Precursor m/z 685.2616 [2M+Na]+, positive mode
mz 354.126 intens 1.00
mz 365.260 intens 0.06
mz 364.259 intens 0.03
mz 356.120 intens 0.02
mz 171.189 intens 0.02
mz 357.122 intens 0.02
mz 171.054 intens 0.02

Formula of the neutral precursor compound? C17H21N3O2S
Equivalents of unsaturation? 9
MS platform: Bruker timsTOF Pro 2
Collision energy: stepped 20/40/60 eV
CCS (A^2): 252.1
